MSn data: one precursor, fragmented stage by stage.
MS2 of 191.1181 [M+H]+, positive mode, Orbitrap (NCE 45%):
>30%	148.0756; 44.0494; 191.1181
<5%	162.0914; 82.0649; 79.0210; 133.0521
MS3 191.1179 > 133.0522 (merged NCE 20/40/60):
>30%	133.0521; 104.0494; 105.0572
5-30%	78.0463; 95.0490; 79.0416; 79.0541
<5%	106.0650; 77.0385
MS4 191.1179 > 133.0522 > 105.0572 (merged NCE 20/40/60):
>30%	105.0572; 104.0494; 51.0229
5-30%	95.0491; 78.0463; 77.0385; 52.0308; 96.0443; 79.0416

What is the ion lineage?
C11H15N2O+ -(C3H8N)-> C8H7NO+ -(CO)-> C7H7N+
{"formula": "C11H14N2O", "class": "Lupin alkaloids / Cytisine and derivatives", "smiles": "C12CNCC(C1)c1cccc(=O)n1C2", "name": "Cytisine"}
